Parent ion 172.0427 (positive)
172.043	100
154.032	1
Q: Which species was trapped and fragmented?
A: [M+H]+
Q: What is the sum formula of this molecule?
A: C7H9NO2S
Q: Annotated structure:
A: CC(C)c1nc(C(=O)O)cs1
Q: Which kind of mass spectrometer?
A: Orbitrap ID-X
Q: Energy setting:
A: NCE 20%
